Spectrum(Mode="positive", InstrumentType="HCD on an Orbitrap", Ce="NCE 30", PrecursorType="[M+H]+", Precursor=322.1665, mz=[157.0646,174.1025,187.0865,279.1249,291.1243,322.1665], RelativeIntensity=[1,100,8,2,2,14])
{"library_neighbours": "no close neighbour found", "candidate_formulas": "C18H19N5O (+0.8 ppm), C18H27NS2 (+2.3 ppm), C10H23N7O3S (+2.8 ppm); 14 CHNOPSFCl formulas within 5 ppm", "formula": "C18H19N5O", "fragments": "187.0865 C11H11N2O+, 174.1025 C10H12N3+", "groups": "benzene ring", "smiles": "c12ccccc1oc(N(C)C1CN(c3cc4c(nn3)CCC4)C1)n2"}
